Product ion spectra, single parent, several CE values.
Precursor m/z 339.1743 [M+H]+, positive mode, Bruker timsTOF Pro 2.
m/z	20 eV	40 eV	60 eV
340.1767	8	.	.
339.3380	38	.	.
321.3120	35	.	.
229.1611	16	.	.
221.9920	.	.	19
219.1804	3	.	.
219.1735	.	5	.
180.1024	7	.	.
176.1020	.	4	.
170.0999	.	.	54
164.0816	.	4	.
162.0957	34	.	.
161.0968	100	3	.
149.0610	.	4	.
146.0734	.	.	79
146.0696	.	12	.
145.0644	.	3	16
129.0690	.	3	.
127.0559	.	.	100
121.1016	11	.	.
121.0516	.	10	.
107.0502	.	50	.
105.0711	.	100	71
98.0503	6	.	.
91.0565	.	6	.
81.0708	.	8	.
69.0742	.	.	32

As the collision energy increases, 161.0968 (C11H13O+) gives way to 127.0559 (C10H7+) as the dominant ion.
What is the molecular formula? C17H26N2O3S. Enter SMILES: N(CC1(c2ccccc2OC)CC1)S(=O)(=O)N(C)C(C)C1CC1.
